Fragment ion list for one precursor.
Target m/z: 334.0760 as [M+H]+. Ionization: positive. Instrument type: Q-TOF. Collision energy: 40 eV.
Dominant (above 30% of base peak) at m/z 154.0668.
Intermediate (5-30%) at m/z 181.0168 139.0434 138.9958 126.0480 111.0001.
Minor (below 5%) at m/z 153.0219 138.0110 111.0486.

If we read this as [M+H]+, the neutral should be 334.0760 - 1.0073 = 333.0687 Da.
10 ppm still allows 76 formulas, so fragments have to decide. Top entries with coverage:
C11H10F3N5O4 +0.7 ppm, 100%
C16H13ClFN3O2 +2.1 ppm, 100%
C8H11F4N5O5 -2.7 ppm, 100%
Coverage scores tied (C16H13ClFN3O2, C11H10F3N5O4); formula set to C16H13ClFN3O2 (+2.1 ppm, RDBE 11).
Here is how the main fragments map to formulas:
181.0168 C8H6ClN2O+, loss of C8H8FNO
154.0668 C8H9FNO+, loss of C8H5ClN2O
111.0486 C6H6FN+, loss of C10H8ClN2O2
111.0001 C6H4Cl+, loss of C10H10FN3O2
Portions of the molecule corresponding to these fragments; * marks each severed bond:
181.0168 *c1nnc(-c2ccc(Cl)cc2)o1
154.0668 *CNc1cc(F)cc(OC)c1
111.0486 *Nc1cc(*)cc(F)c1
111.0001 *c1ccc(Cl)cc1
Pretty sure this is COc1cc(F)cc(NCc2nnc(-c3ccc(Cl)cc3)o2)c1 - formula checks out as C16H13ClFN3O2.
